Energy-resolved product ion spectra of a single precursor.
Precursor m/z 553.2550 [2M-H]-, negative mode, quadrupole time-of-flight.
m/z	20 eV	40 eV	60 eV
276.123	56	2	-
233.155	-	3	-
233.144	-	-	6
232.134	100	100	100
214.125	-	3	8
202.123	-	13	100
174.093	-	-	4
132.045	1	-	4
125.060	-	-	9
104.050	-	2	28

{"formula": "C15H19NO4", "smiles": "O=C(CC1CCOCC1)NC(C(=O)O)c1ccccc1", "name": "2-[2-(oxan-4-yl)acetamido]-2-phenylacetic acid"}
